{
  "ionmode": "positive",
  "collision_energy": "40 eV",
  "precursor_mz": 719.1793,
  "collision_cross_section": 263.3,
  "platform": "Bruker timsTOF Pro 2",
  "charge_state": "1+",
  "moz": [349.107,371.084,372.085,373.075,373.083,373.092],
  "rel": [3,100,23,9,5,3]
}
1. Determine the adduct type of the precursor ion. [2M+Na]+
2. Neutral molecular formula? C17H17FN2O3S
